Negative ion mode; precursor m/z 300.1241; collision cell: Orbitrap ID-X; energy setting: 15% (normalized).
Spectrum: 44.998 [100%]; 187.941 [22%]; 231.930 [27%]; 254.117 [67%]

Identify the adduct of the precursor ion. [M+HCOO]-. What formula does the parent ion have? C17H18NO4-. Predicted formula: C16H17NO2. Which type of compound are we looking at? Phenethylamines. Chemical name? N-benzoylphenylalaninol. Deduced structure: O=C(NC(CO)Cc1ccccc1)c1ccccc1.
